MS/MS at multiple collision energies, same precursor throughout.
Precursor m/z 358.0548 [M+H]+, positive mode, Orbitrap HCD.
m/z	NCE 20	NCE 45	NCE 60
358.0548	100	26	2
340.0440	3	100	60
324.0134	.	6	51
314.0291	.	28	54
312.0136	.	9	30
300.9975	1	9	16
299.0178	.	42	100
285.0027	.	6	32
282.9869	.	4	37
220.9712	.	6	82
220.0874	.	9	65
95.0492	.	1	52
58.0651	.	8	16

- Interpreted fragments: 340.0440 C17H15BrN3+, 324.0134 C16H11BrN3+, 314.0291 C15H13BrN3+, 312.0136 C15H11BrN3+, 285.0027 C14H10BrN2+, 282.9869 C14H8BrN2+, 220.9712 C9H6BrN2+, 58.0651 C3H8N+
- From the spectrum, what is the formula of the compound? C17H16BrN3O
- Tentative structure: CN(CCO)c1nc(-c2ccccc2)c2cc(Br)ccc2n1
